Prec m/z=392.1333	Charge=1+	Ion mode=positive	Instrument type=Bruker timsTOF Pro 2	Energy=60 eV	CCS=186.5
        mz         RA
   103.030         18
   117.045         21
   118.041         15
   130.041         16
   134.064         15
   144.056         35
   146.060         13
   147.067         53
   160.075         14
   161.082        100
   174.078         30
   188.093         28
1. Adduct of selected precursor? [M+H]+
2. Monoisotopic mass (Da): 391.1256
3. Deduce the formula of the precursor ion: C18H17F3N5O2+
4. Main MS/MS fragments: 188.093 C9H10N5+, 174.078 C8H8N5+, 161.082 C8H9N4+, 160.075 C10H10NO+, 147.067 C7H7N4+
5. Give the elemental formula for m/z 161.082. C8H9N4+
6. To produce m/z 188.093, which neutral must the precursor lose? C9H7F3O2
7. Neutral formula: C18H16F3N5O2
8. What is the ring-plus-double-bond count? 12
9. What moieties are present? aniline nitrogen, benzene ring, pyridine, morpholine, pyrimidine, trifluoromethyl
10. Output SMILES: Nc1ccc2c(N3CCOC(c4cccc(OC(F)(F)F)c4)C3)ncnc2n1
